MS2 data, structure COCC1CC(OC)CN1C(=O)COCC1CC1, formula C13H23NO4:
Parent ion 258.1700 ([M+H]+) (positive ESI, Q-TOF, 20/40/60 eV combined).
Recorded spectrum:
w, <5%: 186.1134
m, 5-30%: 258.1702 / 158.1181 / 126.0915 / 146.1180 / 97.0652 / 80.0493
s, >30%: 172.0974 / 204.1236 / 82.0647 / 226.1436 / 114.0916
Collision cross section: 157.2
